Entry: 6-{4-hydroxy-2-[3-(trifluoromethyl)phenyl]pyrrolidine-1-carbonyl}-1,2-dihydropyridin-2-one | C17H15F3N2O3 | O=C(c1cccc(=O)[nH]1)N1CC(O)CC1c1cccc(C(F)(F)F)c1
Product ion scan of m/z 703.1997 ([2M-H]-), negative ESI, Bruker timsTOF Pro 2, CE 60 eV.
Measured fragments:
<peaks>
mz 84.0096 intensity 15 <C3H2NO2->
mz 94.0303 intensity 100 <C5H4NO->
mz 136.0413 intensity 9
mz 137.0359 intensity 9 <C6H5N2O2->
mz 138.0188 intensity 17
mz 138.0231 intensity 11
mz 148.0277 intensity 32 <C7H4N2O2->
mz 151.0513 intensity 60 <C7H7N2O2->
mz 307.0702 intensity 16 <C15H10F3N2O2->
mz 351.0958 intensity 94 <C17H14F3N2O3->
</peaks>
Ion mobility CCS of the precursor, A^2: 247.1
